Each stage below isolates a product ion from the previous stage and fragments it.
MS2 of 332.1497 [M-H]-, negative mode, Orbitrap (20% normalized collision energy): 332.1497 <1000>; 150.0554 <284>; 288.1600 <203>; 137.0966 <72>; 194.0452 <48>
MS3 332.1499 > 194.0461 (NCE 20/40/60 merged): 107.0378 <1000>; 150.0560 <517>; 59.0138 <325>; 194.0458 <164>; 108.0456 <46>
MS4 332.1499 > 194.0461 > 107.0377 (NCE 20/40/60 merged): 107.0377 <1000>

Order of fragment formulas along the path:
C18H22NO5- -(C9H14O)-> C9H8NO4- -(C3H3O3)-> C6H5NO-
Which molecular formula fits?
C18H23NO5
Molecular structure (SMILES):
CC(=O)Oc1ccc(NC(=O)CCC2CCCCC2)c(C(=O)O)c1
